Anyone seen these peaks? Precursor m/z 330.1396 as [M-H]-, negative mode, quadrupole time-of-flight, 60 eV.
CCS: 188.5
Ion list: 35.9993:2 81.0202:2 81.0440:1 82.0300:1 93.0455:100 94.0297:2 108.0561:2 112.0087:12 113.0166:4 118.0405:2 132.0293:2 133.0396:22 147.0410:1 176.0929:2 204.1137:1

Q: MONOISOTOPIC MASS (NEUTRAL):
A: 331.1467
Q: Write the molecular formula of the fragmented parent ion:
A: C16H20N5OS-
Q: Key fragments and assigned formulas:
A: 133.0396 C7H5N2O-, 113.0166 C4H5N2S-, 112.0087 C4H4N2S-, 93.0455 C5H5N2-
Q: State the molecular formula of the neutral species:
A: C16H21N5OS
Q: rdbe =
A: 9
Q: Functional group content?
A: amide, tertiary amine, aniline nitrogen, pyridine, piperazine, thiazole
Q: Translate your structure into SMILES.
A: c1ccncc1NC(=O)CN1CCN(c2nc(C)cs2)C(C)C1
